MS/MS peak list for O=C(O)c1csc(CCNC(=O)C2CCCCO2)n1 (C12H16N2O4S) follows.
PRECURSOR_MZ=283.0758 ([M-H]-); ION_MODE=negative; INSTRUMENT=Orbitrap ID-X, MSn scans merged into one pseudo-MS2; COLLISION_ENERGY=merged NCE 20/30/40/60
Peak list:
<mz>40.0191 41.9983 56.9801 57.9756 59.9912 65.9984 67.0063 81.0345 86.0070 111.0452 127.0335 128.0717 152.0716 198.0592 239.0854 283.0752</mz>
<I>0.08 0.05 0.19 0.05 0.02 0.03 0.05 0.02 0.07 0.03 0.20 0.05 1.00 0.03 0.46 0.03</I>
<ion>"C2H2N-" "CNO-" "" "" "" "C3NO-" "C3HNO-" "C5H5O-" "C3H4NS-" "C6H7O2-" "C5H7N2S-" "C6H10NO2-" "" "" "C11H15N2O2S-" "C12H15N2O4S-"</ion>
